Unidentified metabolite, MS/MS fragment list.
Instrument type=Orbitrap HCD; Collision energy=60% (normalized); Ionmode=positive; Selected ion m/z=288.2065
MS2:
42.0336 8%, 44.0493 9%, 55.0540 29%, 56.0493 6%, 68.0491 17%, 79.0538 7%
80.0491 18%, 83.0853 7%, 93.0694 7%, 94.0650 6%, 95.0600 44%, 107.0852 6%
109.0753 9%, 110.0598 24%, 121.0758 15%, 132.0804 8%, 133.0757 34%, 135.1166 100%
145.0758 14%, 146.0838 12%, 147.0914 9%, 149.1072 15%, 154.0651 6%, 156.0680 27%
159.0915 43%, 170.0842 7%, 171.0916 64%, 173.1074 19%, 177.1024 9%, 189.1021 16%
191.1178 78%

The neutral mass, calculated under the [M+H]+ assumption, is 288.2065 - 1.0073 = 287.1992 Da.
5 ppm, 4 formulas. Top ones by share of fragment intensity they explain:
C7H23F2N9O -0.5 ppm, 43%
C17H25N3O -1.9 ppm, 98%
C12H25F4N3 +2.7 ppm, 1%
C10H22FN9 +3.5 ppm, 65%
C10H22FN9 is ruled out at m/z 191.1178, a fragment that C17H25N3O explains as C11H15N2O+.
Given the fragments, C17H25N3O is the most plausible formula (-1.9 ppm; RDBE 7).
Main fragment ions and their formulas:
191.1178 C11H15N2O+, loss of C6H11N
171.0916 C11H11N2+, loss of C6H15NO
159.0915 C10H11N2+, loss of C7H15NO
135.1166 C10H15+, loss of C7H11N3O
95.0600 C5H7N2+, loss of C12H19NO
Which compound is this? (4R,6S)-8-(cyclopentylmethyl)-2,8,14-triazatricyclo[8.4.0.0,2,6]tetradeca-1(14),10,12-trien-4-ol, C17H25N3O, SMILES N1(CC2CCCC2)Cc2cccnc2N2CC(O)CC2C1.
